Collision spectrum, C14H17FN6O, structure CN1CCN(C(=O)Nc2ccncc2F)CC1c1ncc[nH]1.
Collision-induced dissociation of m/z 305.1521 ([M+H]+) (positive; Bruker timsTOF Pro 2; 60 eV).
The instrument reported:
                 Mass    Relative intensity                   Ion
=================================================================
              139.031                   100             C6H4FN2O+
               97.077                    56               C5H9N2+
               99.092                    37              C5H11N2+
               84.069                    18               C4H8N2+
               70.066                    14                C4H8N+
               69.045                    10               C3H5N2+
               82.053                     8               C4H6N2+
               84.025                     7
Ion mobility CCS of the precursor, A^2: 255.7
